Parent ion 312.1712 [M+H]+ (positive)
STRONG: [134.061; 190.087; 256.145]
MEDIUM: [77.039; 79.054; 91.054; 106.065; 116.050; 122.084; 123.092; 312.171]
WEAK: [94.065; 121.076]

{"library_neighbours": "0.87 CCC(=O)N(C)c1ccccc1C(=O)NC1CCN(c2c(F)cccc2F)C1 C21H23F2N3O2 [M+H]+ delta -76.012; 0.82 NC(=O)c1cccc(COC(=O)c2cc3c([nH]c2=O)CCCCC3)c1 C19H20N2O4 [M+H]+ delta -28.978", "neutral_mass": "311.1634", "candidate_formulas": "C18H21N3O2 (+1.8 ppm), C10H25N5O4S (+3.9 ppm), C11H26FN5S2 (+8.2 ppm), C15H25N3O2S (-9.1 ppm); 26 CHNOPSFCl formulas within 10 ppm", "formula": "C18H21N3O2", "fragments": "256.145 C15H18N3O+; 190.087 C11H12NO2+; 134.061 C8H8NO+; 123.092 C7H11N2+; 116.050 C8H6N+; 106.065 C7H8N+; 91.054 C7H7+; 77.039 C6H5+", "smiles": "CCC(=O)N(C)c1ccccc1C(=O)NCc1ccncc1C", "name": "2-(N-methylpropanamido)-N-[(3-methylpyridin-4-yl)methyl]benzamide", "instrument": "Bruker timsTOF Pro 2", "collision_energy": "stepped 20/40/60 eV", "ccs": "171.6"}
